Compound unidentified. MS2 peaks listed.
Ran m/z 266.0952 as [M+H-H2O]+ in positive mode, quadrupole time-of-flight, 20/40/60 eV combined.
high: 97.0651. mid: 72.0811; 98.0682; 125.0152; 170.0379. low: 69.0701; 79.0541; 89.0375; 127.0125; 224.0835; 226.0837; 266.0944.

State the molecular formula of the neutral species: C14H18ClNO3
Best-matching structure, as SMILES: CCC(C)(CC(=O)O)NC(=O)Cc1cccc(Cl)c1
